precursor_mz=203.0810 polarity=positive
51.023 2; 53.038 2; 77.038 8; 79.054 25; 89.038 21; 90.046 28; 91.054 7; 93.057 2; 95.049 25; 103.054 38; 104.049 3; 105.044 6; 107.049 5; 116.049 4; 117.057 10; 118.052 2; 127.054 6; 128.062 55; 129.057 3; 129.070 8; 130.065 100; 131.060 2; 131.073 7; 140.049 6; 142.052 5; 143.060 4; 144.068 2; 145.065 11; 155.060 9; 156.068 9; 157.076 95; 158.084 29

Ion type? [M+H]+
Monoisotopic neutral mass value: 202.0742
Molecular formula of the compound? C11H10N2O2
Interpreted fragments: 158.084 C10H10N2+; 157.076 C10H9N2+; 103.054 C8H7+
Any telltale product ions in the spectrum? 91.054 = benzyl/tropylium; 77.038 = phenyl
Connectivity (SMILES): O=C(O)Cc1ccc(-n2cccn2)cc1
MS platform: Orbitrap ID-X
CE: 60% (normalized)
